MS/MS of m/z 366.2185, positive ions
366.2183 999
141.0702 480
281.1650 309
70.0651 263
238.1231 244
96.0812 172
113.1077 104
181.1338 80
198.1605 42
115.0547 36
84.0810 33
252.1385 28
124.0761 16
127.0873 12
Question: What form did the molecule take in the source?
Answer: [M+H]+
Question: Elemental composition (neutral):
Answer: C22H27N3O2
Question: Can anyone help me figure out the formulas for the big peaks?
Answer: 281.1650 C18H21N2O+; 238.1231 C16H16NO+; 141.0702 C11H9+; 96.0812 C6H10N+; 70.0651 C4H8N+
Question: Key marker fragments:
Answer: 84.0810 = tetrahydropyridinium (piperidine type)
Question: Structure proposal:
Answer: O=C(Cc1ccc2ccccc2c1)NC1CCN(CC(=O)NC2CC2)CC1
Question: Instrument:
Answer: Bruker timsTOF Pro 2
Question: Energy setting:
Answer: stepped 20/40/60 eV
Question: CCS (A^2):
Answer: 199.7
